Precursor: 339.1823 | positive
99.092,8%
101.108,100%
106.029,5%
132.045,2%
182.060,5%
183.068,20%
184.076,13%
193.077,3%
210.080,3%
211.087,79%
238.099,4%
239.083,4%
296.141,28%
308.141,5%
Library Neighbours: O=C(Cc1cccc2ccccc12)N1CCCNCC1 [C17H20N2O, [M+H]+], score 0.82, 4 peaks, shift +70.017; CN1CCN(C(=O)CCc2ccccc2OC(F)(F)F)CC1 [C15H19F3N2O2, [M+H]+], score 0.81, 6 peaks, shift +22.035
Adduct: [M+H]+
Formula: C19H22N4O2
Smiles: CN1CCN(C(=O)Cc2cccc(NC(=O)c3ccncc3)c2)CC1
Instrument: Bruker timsTOF Pro 2
Collision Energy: 40 eV
Ccs: 180.5
